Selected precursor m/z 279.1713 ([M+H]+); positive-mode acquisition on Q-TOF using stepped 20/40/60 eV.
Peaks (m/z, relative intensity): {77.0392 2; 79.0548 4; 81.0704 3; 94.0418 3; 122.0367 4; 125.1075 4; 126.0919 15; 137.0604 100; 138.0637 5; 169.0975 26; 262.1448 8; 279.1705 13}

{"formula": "C15H22N2O3", "smiles": "CCc1cc(C)c(C(=O)N2CCCC(CC(N)=O)C2)o1"}
